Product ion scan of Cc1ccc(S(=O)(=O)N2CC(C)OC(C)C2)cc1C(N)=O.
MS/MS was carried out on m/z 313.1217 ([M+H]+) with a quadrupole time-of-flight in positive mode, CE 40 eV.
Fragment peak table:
+++ (>30%) | 70.0652, 71.0729, 79.0543, 89.0388, 98.0967, 106.0654, 117.0340, 134.0608
Collision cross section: 170.8
